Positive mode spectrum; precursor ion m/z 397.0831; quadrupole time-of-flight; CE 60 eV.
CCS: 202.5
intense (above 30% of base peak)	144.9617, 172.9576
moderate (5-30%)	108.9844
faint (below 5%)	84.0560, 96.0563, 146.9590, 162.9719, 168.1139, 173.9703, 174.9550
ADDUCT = [M+H]+
FORMULA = C17H18Cl2N4O3
SMILES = O=C(CNC(=O)c1ccc(Cl)c(Cl)c1)Nc1cnn(CC2CCCO2)c1
